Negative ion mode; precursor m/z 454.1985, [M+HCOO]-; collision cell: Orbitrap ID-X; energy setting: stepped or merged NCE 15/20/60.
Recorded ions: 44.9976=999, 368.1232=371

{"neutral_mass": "409.2002", "formula": "C23H27N3O4", "precursor_ion": "C24H28N3O6-", "rdbe": "12", "class": "Carboxylic acids and derivatives / Amino acids, peptides, and analogues", "name": "N-[(2,4-DIMETHOXYPHENYL)METHYL]-5-METHYL-6-OXO-5H,6H,6AH,7H,8H,9H,10H-PYRIDO[1,2-A]QUINOXALINE-3-CARBOXAMIDE", "smiles": "COc1ccc(CNC(=O)c2ccc3c(c2)N(C)C(=O)C2CCCCN32)c(OC)c1"}
